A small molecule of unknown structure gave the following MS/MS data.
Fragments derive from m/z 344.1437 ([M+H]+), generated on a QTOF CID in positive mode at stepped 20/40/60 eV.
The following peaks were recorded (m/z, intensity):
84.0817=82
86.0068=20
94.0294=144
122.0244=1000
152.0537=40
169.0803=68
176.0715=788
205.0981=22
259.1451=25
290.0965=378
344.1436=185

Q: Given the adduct [M+H]+, what is the neutral mass? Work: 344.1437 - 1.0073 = 343.1364 Da.
Accurate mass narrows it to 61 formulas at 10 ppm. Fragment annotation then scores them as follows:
C18H21N3O2S +2.8 ppm, 100%
C13H22ClN7S +5.3 ppm, 100%
C15H19F2N3O4 +6.0 ppm, 99%
Although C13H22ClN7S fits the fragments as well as C18H21N3O2S does, the formula is C18H21N3O2S (+2.8 ppm, RDBE 10).
Assign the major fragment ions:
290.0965 C14H16N3O2S+, loss of C4H6
176.0715 C10H10NO2+, loss of C8H12N2S
169.0803 C8H13N2S+, loss of C10H9NO2
152.0537 C8H10NS+, loss of C10H12N2O2
122.0244 C6H4NO2+, loss of C12H18N2S
94.0294 C5H4NO+, loss of C13H18N2OS
84.0817 C5H10N+, loss of C13H12N2O2S; tetrahydropyridinium (piperidine type)
Substructure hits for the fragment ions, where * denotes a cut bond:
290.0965 *Oc1ccc(C(=O)N2CCCCC2c2nccs2)cn1
176.0715 *C(=O)c1ccc(OCC2CC2)nc1
169.0803 *N1CCCCC1c1nccs1
152.0537 *CCCCC(*)c1nccs1
Output: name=2-(cyclopropylmethoxy)-5-[2-(1,3-thiazol-2-yl)piperidine-1-carbonyl]pyridine; formula=C18H21N3O2S; smiles=O=C(c1ccc(OCC2CC2)nc1)N1CCCCC1c1nccs1
